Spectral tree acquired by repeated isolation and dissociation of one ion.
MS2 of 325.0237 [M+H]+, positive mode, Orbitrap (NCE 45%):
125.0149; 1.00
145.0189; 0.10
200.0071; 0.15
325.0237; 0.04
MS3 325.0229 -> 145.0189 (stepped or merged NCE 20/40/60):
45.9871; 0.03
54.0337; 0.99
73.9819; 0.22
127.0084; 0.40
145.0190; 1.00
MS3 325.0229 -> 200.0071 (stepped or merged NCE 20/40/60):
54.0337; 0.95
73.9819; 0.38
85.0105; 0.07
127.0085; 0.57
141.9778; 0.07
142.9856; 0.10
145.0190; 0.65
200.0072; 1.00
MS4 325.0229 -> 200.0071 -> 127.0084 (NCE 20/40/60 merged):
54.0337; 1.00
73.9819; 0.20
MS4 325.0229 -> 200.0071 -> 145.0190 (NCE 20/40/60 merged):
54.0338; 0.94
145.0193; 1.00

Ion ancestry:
C14H14ClN2OS2+ -(C7H6Cl)-> C7H8N2OS2+
{"formula": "C14H13ClN2OS2", "smiles": "Cn1c(SCc2ccccc2Cl)nc2c(c1=O)SCC2"}
